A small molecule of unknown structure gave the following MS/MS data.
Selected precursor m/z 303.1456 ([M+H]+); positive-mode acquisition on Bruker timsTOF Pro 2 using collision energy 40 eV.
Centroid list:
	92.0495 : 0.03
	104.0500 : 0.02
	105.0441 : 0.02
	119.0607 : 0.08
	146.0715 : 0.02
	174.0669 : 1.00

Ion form [M+H]+; neutral M computed as 303.1456 - 1.0073 = 302.1383.
Mass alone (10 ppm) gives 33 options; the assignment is C15H18N4O3, error +1.4 ppm, RDBE 9.
Main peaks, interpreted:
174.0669 C9H8N3O+, loss of C6H11NO2
92.0495 C6H6N+, loss of C9H13N3O3
Possible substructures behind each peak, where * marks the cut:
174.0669 *C(=O)c1cnn(C)c1-n1cccc1
Spectrum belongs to 3-[1-methyl-5-(1H-pyrrol-1-yl)-1H-pyrazole-4-amido]cyclopentane-1-carboxylic acid (C15H18N4O3); structure given as Cn1ncc(C(=O)NC2CCC(C(=O)O)C2)c1-n1cccc1.
